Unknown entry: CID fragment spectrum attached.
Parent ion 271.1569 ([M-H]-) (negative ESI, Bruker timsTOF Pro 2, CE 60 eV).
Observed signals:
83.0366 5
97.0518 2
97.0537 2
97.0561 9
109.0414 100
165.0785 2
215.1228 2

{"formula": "C15H20N4O", "smiles": "CC(C)C(Cc1ccccc1)C(=O)Nc1nncn1C"}
